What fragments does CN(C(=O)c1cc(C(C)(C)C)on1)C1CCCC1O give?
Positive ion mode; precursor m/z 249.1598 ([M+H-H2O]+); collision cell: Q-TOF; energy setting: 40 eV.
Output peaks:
67.053 3 C5H7+
79.054 2 C6H7+
96.081 17 C6H10N+
97.090 3 C6H11N+
124.076 17 C7H10NO+
135.093 3 C8H11N2+
136.099 3 C8H12N2+
137.108 3 C8H13N2+
149.071 2 C8H9N2O+
152.071 100 C8H10NO2+
163.087 12 C9H11N2O+
164.095 5 C9H12N2O+
165.102 21 C9H13N2O+
183.113 3 C9H15N2O2+
221.166 2 C13H21N2O+
249.162 2 C14H21N2O2+
Collision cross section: 160.7
